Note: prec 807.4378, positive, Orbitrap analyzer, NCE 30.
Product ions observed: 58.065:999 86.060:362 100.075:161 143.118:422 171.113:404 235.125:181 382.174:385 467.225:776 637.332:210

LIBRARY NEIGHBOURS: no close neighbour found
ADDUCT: [M+H]+
FORMULA: C42H56F2N8O6
FRAGMENTS: 467.225 C26H29F2N4O2+; 143.118 C7H15N2O+; 58.065 C3H8N+
CLASS: Carboxylic acids and derivatives / Amino acids, peptides, and analogues
GROUPS: amide, alcohol, secondary amine, benzene ring, indole, pyrrolidine, aryl fluoride
NAME: Birinapant
SMILES: CCC(NC(=O)C(C)NC)C(=O)N1CC(O)CC1Cc1c(-c2[nH]c3cc(F)ccc3c2CC2CC(O)CN2C(=O)C(CC)NC(=O)C(C)NC)[nH]c2cc(F)ccc12
